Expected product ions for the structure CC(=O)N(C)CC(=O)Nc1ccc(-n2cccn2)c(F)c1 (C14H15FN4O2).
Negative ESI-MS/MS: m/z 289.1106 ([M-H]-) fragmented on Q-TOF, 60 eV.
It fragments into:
**large** 155.048 176.063 [C9H7FN3-] 182.036 [C10H4N3O-] 175.056
**medium** 128.037 216.056 156.058 129.046 135.037 103.031 97.018 117.046 65.015 [C3HN2-]
**small** 130.054 204.058 [C10H7FN3O-] 127.029
Ion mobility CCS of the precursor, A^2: 169.9
